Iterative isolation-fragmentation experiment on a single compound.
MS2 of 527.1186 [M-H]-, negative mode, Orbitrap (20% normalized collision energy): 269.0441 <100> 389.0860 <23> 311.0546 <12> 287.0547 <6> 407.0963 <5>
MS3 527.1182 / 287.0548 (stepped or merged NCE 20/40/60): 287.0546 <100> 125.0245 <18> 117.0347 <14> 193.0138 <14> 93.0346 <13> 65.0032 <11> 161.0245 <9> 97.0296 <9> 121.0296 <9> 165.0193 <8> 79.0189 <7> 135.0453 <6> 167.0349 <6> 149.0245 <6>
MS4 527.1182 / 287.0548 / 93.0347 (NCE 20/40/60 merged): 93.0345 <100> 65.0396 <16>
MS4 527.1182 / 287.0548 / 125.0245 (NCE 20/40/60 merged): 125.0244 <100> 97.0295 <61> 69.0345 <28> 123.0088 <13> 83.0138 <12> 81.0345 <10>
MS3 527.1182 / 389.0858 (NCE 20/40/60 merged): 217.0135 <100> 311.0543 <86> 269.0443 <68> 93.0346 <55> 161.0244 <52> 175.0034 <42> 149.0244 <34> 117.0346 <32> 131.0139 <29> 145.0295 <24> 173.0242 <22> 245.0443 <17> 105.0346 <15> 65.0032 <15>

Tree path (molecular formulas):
C26H23O12-, minus C11H12O6 gives C15H11O6-, minus C9H6O5 gives C6H5O-
C26H23O12-, minus C11H12O6 gives C15H11O6-, minus C9H6O3 gives C6H5O3-
C26H23O12-, minus C7H6O3 gives C19H17O9-
Formula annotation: C26H24O12
Any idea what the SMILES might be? O=C(OC1C(c2c(O)cc(O)c(C(=O)c3ccc(O)cc3)c2O)OC(CO)C(O)C1O)c1ccc(O)cc1
